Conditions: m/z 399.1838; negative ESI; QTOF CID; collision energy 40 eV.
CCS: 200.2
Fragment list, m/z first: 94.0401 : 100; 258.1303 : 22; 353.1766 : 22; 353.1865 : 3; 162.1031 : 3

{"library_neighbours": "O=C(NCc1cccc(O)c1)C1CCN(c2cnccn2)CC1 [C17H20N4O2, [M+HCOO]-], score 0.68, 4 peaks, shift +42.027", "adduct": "[M+HCOO]-", "formula": "C20H23FN4O", "fragments": "353.1766 C20H22FN4O-; 258.1303 C16H17FNO-; 94.0401 C4H4N3-", "smiles": "c1cc(C2(CNC(=O)C3CCN(c4cnccn4)CC3)CC2)ccc1F"}
